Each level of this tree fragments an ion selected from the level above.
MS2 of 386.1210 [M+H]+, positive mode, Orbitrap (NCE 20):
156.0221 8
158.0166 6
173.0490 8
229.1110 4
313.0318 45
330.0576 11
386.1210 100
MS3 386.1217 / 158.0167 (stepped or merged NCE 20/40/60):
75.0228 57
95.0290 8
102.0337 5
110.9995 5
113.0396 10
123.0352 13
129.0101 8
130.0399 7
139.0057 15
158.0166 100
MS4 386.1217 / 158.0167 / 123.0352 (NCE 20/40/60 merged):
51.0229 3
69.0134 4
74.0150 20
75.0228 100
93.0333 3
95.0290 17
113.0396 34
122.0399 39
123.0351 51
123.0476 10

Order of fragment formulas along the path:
C16H22ClFN5OS+, minus C9H16N4OS gives C7H6ClFN+
formula	C16H21ClFN5OS
smiles	Cc1nnc(SCC(=O)NC(C)(C)C)n1NCc1c(F)cccc1Cl
